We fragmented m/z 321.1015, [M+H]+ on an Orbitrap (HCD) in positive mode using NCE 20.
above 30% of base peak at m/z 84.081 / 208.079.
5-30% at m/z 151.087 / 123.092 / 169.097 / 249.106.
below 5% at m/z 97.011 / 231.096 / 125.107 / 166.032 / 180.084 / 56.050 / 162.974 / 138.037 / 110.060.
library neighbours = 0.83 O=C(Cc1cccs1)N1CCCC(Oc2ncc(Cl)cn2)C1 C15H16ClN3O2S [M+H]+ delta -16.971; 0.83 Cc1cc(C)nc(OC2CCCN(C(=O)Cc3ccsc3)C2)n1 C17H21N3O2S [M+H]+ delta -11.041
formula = C14H16N4O3S
diagnostic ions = 84.081 = tetrahydropyridinium (piperidine type)
smiles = O=C(O)c1cn(C2CCCN(C(=O)Cc3ccsc3)C2)nn1
